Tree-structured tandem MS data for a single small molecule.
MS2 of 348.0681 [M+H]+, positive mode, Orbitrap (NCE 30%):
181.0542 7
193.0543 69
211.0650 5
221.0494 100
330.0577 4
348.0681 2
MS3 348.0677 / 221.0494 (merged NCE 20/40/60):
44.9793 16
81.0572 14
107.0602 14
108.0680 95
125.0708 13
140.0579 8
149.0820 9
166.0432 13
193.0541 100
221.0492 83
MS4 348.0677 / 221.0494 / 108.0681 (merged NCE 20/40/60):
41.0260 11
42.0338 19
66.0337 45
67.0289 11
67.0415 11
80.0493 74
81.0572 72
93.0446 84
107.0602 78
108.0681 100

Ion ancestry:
C15H15ClN5OS+, minus C6H6ClN gives C9H9N4OS+
Deduce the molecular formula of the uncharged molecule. C15H14ClN5OS
Structure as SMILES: Cc1cc(C)n2nc(SCC(=O)Nc3ccc(Cl)cc3)nc2n1
